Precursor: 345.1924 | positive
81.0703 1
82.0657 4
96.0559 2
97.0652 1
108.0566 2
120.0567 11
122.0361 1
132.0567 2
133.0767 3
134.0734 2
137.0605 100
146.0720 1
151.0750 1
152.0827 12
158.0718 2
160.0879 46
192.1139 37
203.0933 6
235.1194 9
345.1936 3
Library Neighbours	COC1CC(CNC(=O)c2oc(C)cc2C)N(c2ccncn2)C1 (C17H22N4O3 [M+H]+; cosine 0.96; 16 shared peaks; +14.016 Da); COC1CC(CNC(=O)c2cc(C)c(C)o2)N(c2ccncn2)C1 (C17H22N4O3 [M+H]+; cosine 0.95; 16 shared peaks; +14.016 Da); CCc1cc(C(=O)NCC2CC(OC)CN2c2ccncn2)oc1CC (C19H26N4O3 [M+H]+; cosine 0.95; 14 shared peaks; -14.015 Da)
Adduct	[M+H]+
Neutral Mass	344.1848
Candidate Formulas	C18H24N4O3 (+0.8 ppm), C18H27ClF2N2 (+5.9 ppm), C11H29N4O6P (+7.7 ppm); 44 CHNOPSFCl formulas within 10 ppm
Formula	C18H24N4O3
Smiles	CCc1oc(C(=O)NCC2CC(OC)CN2c2ccncn2)cc1C
Instrument	Bruker timsTOF Pro 2
Collision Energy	40 eV
Ccs	190.8
